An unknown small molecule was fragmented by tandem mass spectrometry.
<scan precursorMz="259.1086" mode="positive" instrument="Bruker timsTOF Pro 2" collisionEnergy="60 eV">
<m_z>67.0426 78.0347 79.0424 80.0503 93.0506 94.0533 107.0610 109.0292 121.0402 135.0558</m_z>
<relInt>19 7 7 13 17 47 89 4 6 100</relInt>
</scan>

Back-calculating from [M+H]+, 259.1086 - 1.0073 yields a neutral mass of 258.1013 Da.
Mass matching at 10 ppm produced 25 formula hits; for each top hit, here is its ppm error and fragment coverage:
C11H15FN2O4 -1.0 ppm, 94%
C14H14N2O3 +3.4 ppm, 94%
C9H15ClN6O +6.7 ppm, 94%
C8H15N6O2P +7.4 ppm, 94%
Tied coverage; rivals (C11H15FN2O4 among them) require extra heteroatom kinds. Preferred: C14H14N2O3, +3.4 ppm, RDBE 9.
The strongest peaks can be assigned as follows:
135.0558 C7H7N2O+, loss of C7H8O2
121.0402 C6H5N2O+, loss of C8H10O2
109.0292 C6H5O2+, loss of C8H10N2O
107.0610 C6H7N2+, loss of C8H8O3
94.0533 C5H6N2+, loss of C9H9O3
80.0503 C5H6N+, loss of C9H9NO3
79.0424 C5H5N+, loss of C9H10NO3
78.0347 C5H4N+, loss of C9H11NO3
Structural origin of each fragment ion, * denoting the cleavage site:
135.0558 *CC(=O)Nc1cccnc1
121.0402 *C(=O)Nc1cccnc1
109.0292 *Oc1ccc(O*)cc1
94.0533 *Nc1cccnc1
These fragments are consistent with 2-(4-methoxyphenoxy)-N-(pyridin-3-yl)acetamide, C14H14N2O3 (C(=O)(COc1ccc(OC)cc1)Nc1cccnc1).
